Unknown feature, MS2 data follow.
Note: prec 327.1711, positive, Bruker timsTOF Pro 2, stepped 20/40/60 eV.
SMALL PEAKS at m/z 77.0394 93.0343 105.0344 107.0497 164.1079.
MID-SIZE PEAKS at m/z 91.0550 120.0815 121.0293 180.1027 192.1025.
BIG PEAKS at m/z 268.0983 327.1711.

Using [M+H]+, the arithmetic 327.1711 - 1.0073 gives 326.1638 Da for M.
Searched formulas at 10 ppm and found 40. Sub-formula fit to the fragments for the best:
C12H22N8OS +0.3 ppm, 100%
C19H22N2O3 +2.4 ppm, 100%
C14H23ClN6O +5.0 ppm, 100%
C13H23N6O2P +5.6 ppm, 100%
C12H19FN8O2 +7.1 ppm, 100%
Result: C19H22N2O3 (+2.4 ppm, RDBE 10). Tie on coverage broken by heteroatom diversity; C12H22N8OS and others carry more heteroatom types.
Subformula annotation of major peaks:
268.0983 C16H14NO3+, loss of C3H9N
192.1025 C11H14NO2+, loss of C8H9NO
180.1027 C10H14NO2+, loss of C9H9NO
164.1079 C10H14NO+, loss of C9H9NO2
121.0293 C7H5O2+, loss of C12H18N2O
120.0815 C8H10N+, loss of C11H13NO3
105.0344 C7H5O+, loss of C12H18N2O2; benzoyl
91.0550 C7H7+, loss of C12H16N2O3
77.0394 C6H5+, loss of C13H18N2O3; phenyl
Structural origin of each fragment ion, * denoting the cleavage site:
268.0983 *C(=O)c1cccc(OCC(=O)Nc2ccc(C)cc2)c1
192.1025 *COc1cccc(C(=O)N(C)CC)c1
180.1027 *Oc1cccc(C(=O)N(C)CC)c1
164.1079 *c1cccc(C(=O)N(C)CC)c1
Our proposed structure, CCN(C)C(=O)c1cccc(OCC(=O)Nc2ccc(C)cc2)c1, matches the formula C19H22N2O3.
Similar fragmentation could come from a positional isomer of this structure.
